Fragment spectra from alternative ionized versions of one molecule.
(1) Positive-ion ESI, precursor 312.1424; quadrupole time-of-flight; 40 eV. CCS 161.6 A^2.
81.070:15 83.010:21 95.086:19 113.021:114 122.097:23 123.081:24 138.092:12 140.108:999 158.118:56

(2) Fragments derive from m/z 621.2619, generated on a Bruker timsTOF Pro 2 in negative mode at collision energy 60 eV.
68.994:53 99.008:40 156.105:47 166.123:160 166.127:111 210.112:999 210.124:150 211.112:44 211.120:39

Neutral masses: 311.1351 from 312.1424 as [M+H]+; 311.1346 from 621.2619 as [2M-H]-.
- Which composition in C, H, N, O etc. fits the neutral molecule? C13H20F3NO4
- Assign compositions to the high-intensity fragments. from the [2M-H]- precursor, 210.112 C11H16NO3-; 166.123 C10H16NO-; 68.994 CF3-
- What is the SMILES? O=C(O)CCC1CCCCN1C(=O)CCOCC(F)(F)F
- Putative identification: 3-{1-[3-(2,2,2-trifluoroethoxy)propanoyl]piperidin-2-yl}propanoic acid
